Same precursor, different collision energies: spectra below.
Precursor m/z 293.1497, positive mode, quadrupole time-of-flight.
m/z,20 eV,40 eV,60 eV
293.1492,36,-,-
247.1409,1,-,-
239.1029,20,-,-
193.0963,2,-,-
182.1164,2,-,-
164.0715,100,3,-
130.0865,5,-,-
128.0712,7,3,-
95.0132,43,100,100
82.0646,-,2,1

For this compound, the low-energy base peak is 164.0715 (C9H10NO2+) and the high-energy base peak is 95.0132 (C5H3O2+).
Q: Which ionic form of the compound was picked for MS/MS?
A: [M+H]+
Q: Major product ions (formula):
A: 239.1029 C11H15N2O4+; 164.0715 C9H10NO2+; 95.0132 C5H3O2+
Q: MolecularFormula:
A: C15H20N2O4
Q: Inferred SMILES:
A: C1(N(CC(=O)O)CC2CC2)CC(NC(=O)c2ccoc2)C1
